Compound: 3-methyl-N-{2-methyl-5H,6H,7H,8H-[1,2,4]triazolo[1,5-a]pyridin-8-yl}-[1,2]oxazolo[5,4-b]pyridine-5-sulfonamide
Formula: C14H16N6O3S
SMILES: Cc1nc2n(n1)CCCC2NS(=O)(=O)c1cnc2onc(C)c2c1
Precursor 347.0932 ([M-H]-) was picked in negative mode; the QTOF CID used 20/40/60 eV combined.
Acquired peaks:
82.0418 | 8 C3H4N3- / 106.0306 | 3 / 118.0175 | 34 / 133.0415 | 11 C7H5N2O- / 149.0825 | 3 C7H9N4- / 181.9796 | 12 / 197.0032 | 22 C7H5N2O3S- / 212.0136 | 3 C7H6N3O3S- /
347.0939 | 100 C14H15N6O3S-
